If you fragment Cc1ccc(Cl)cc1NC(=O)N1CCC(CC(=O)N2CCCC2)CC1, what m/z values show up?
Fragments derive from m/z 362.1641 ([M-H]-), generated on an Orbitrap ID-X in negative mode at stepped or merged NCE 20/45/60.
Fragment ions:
# MAJOR, >30%
166.0050 [C8H5ClNO-], 362.1622 [C19H25ClN3O2-]
# MODERATE, 5-30%
96.0445 [C5H6NO-], 124.0756 [C7H10NO-], 126.0913 [C7H12NO-], 195.1488 [C11H19N2O-]
# MINOR, <5%
69.0338 [C4H5O-], 130.0286 [C8H4NO-], 138.0912 [C8H12NO-], 140.0261, 167.1175 [C9H15N2O-]
